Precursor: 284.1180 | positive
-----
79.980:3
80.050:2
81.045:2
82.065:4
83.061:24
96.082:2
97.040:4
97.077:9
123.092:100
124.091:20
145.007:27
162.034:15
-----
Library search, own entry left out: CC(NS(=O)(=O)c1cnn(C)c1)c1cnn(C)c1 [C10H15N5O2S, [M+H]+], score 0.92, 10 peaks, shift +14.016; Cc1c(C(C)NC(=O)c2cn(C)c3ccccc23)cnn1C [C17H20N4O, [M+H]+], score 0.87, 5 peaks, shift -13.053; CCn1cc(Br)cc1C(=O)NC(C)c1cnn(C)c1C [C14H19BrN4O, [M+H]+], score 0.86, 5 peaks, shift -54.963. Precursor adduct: [M+H]+. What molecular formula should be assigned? C11H17N5O2S. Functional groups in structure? sulfonamide, pyrazole. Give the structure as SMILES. Cc1c(C(C)NS(=O)(=O)c2cnn(C)c2)cnn1C. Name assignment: N-[1-(1,5-dimethyl-1H-pyrazol-4-yl)ethyl]-1-methyl-1H-pyrazole-4-sulfonamide. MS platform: Bruker timsTOF Pro 2. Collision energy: 40 eV. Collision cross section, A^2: 165.8.
